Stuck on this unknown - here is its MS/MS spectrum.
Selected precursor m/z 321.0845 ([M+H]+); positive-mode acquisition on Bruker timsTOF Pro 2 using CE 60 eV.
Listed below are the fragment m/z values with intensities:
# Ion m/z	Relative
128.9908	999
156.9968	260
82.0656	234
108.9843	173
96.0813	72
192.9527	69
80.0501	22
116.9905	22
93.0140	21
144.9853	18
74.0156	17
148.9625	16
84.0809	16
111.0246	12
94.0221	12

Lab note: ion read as [M+H]+, so M = 321.0845 - 1.0073 = 320.0772 Da.
formula_candidates=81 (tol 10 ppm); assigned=C13H18ClFN2O2S; error=+3.3 ppm; rdbe=5
Here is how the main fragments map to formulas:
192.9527 C6H3ClFO2S+, loss of C7H16N2
128.9908 C6H3ClF+, loss of C7H16N2O2S
108.9843 C6H2Cl+, loss of C7H17FN2O2S
96.0813 C6H10N+, loss of C7H9ClFNO2S
82.0656 C5H8N+, loss of C8H11ClFNO2S
Likely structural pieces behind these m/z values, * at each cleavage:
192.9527 *S(=O)(=O)c1cc(F)ccc1Cl
128.9908 *c1cc(F)ccc1Cl
108.9843 *c1ccc(Cl)c(*)c1
96.0813 *CC1CCCN(*)C1
Matched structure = {[1-(2-chloro-5-fluorobenzenesulfonyl)piperidin-3-yl]methyl}(methyl)amine, C13H18ClFN2O2S, CNCC1CCCN(S(=O)(=O)c2cc(F)ccc2Cl)C1
